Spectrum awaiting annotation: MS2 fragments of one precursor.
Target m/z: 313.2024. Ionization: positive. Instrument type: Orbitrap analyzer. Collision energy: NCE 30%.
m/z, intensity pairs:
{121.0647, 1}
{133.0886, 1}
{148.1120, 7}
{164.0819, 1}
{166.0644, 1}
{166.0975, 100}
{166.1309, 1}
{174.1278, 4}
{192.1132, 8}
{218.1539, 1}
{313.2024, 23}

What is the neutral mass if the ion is [M+H]+? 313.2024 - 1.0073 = 312.1951 Da.
Mass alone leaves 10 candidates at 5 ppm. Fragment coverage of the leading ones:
C18H24N4O +0.4 ppm, 99%
C8H22F2N10O +1.6 ppm, 17%
C15H25FN4O2 -3.3 ppm, 99%
Coverage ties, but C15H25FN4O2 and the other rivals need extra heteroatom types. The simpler C18H24N4O is right (+0.4 ppm; RDBE 9).
Fragments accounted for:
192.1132 C10H14N3O+, loss of C8H11N
174.1278 C12H16N+, loss of C6H9N3O
166.0975 C8H12N3O+, loss of C10H13N
148.1120 C10H14N+, loss of C8H11N3O
Note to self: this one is Cc1ccc(C)c(N2CCN(c3nc(=O)c(C)c(C)[nH]3)CC2)c1, C18H24N4O.
